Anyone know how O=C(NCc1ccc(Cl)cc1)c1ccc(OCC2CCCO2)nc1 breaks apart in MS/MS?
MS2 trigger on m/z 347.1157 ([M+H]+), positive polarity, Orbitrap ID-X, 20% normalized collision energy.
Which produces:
43.0177 10
57.0697 6
67.0540 13
85.0645 100
125.0152 5
229.0546 2
263.0583 68
347.1153 39
